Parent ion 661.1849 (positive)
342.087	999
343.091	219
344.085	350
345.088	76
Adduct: [2M+Na]+
Formula: C17H18ClNO3
Instrument: Bruker timsTOF Pro 2
Collision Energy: 40 eV
Ccs: 249.9
